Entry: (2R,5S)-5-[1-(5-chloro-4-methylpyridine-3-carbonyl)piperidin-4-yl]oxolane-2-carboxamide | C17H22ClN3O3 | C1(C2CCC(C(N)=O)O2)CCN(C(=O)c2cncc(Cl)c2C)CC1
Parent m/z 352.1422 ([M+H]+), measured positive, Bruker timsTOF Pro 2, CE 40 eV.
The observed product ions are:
TALL (above 30% of base peak): [154.006,126.011]
MEDIUM (5-30%): [307.122,199.145]
SHORT (below 5%): [352.144,183.033,181.135,154.124,152.108,119.087]
